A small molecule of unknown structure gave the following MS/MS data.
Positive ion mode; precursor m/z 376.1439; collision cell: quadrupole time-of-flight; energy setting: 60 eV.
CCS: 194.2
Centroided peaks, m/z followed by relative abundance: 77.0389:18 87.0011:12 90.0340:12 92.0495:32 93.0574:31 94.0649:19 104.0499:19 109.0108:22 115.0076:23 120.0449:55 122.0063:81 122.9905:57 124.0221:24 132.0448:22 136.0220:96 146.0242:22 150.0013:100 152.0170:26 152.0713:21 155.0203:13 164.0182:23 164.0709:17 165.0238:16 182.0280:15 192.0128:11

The [M+H]+ assignment implies a neutral mass of 376.1439 - 1.0073 = 375.1366 Da.
Formula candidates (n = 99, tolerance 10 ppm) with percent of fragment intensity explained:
C17H21N5O3S +0.3 ppm, 100%
C12H22ClN9OS +2.6 ppm, 98%
C14H22FN5O4S -2.7 ppm, 100%
C11H22N9O2PS +3.1 ppm, 98%
Equal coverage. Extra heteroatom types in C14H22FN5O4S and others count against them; C17H21N5O3S stands (+0.3 ppm, RDBE 10).
Fragment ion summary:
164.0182 C8H6NOS+, loss of C9H16N4O2
146.0242 C8H4NO2+, loss of C9H18N4OS
136.0220 C7H6NS+, loss of C10H16N4O3
120.0449 C7H6NO+, loss of C10H16N4O2S
115.0076 C2H3N4S+, loss of C15H19NO3
93.0574 C6H7N+, loss of C11H15N4O3S
92.0495 C6H6N+, loss of C11H16N4O3S
Fragment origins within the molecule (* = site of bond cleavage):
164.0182 *SCC(=O)Nc1cccc(*)c1
146.0242 *C(=O)Nc1cccc(C(*)=O)c1
115.0076 *CSc1nnnn1*
93.0574 *Nc1cccc(*)c1
The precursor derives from methyl 3-{2-[(1-cyclohexyl-1H-1,2,3,4-tetrazol-5-yl)sulfanyl]acetamido}benzoate (C17H21N5O3S), SMILES c1cc(NC(=O)CSc2nnnn2C2CCCCC2)cc(C(=O)OC)c1.
A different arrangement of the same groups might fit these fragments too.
